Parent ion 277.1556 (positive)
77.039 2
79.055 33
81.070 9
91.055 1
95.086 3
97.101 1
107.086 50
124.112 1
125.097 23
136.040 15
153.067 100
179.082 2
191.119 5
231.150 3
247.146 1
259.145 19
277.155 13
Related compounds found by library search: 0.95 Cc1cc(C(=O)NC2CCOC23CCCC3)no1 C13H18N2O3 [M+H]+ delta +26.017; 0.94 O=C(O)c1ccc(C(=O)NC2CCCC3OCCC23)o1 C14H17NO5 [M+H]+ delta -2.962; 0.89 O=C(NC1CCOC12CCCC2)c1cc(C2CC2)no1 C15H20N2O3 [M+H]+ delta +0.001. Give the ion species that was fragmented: [M+H]+. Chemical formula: C15H20N2O3. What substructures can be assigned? amide. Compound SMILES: O=C(NC1CCOC12CCCC2)c1cc(C2CC2)on1. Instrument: Bruker timsTOF Pro 2. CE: 20 eV. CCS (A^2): 166.3.
